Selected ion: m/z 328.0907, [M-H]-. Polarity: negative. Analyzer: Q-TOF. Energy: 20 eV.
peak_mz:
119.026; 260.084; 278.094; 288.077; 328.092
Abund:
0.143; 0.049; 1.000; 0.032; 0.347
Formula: C17H13F2N3O2
Smiles: c1cc2nc(C)ccc2cc1C(=O)Nc1ncccc1OC(F)F
